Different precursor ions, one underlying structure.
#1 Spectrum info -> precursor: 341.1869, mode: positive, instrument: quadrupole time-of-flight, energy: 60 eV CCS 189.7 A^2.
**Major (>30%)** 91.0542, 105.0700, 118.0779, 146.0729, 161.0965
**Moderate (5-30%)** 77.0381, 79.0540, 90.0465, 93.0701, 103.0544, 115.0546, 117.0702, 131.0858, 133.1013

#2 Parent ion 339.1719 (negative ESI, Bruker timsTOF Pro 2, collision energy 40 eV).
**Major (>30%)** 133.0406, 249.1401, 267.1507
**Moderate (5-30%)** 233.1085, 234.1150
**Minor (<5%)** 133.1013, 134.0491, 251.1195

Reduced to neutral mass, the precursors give 340.1796 from 341.1869 as [M+H]+, 340.1792 from 339.1719 as [M-H]-.
Which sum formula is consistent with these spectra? C20H24N2O3. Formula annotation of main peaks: from the [M-H]- precursor, 267.1507 C17H19N2O-, 251.1195 C16H15N2O-, 249.1401 C17H17N2-, 233.1085 C16H13N2-, 133.0406 C7H5N2O-. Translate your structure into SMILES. COCC(=O)Nc1ccccc1NC(=O)c1ccc(C(C)(C)C)cc1.
